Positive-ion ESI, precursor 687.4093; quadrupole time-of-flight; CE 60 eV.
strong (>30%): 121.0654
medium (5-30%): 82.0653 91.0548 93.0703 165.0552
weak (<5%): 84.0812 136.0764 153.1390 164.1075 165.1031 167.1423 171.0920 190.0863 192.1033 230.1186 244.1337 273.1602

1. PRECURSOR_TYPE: [2M+H]+
2. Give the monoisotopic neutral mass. 343.2008
3. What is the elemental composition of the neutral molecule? C18H25N5O2
4. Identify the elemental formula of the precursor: C36H51N10O4+
5. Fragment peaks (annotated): 121.0654 C8H9O+, 93.0703 C7H9+, 91.0548 C7H7+, 84.0812 C5H10N+, 82.0653 C5H8N+
6. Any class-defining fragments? 91.0548 = benzyl/tropylium; 84.0812 = tetrahydropyridinium (piperidine type)
7. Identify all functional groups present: amide, methoxy, secondary amine, benzene ring, piperidine
8. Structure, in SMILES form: COc1ccccc1CN(C)C(=O)c1nnn(C2CCNCC2)c1C
